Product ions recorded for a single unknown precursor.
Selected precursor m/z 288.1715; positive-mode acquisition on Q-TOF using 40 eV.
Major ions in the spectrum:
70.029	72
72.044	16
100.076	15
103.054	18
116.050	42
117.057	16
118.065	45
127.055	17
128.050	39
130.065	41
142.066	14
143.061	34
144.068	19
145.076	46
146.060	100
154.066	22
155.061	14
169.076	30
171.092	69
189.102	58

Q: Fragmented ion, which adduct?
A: [M+H]+
Q: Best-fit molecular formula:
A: C16H21N3O2
Q: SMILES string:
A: CC(C)N(C)C(=O)N1CCOC(c2cccc(C#N)c2)C1
